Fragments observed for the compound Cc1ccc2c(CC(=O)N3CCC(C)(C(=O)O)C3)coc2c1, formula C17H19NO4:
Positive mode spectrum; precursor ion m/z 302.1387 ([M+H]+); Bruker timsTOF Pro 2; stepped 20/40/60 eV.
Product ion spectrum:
84.0811/70 [C5H10N+]  91.0545/11 [C7H7+]  112.0760/20 [C6H10NO+]  115.0545/18 [C9H7+]  128.0710/16 [C6H10NO2+]  130.0867/47 [C6H12NO2+]  145.0654/76 [C10H9O+]  302.1395/100 [C17H20NO4+]
